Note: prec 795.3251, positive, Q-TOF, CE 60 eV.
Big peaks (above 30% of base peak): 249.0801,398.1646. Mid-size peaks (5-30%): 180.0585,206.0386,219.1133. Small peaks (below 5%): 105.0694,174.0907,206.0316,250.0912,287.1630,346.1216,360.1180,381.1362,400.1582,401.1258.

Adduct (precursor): [2M+H]+. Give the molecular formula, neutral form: C20H23N5O2S. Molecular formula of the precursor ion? C40H47N10O4S2+. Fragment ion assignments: 398.1646 C20H24N5O2S+, 206.0386 C9H8N3OS+, 174.0907 C11H12NO+. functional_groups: amide, methoxy, secondary amine, benzene ring, piperazine, pyrazole, thiazole. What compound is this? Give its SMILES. COc1ccccc1C1CNCCN1C(=O)c1sc(-c2cnn(C)c2)nc1C.
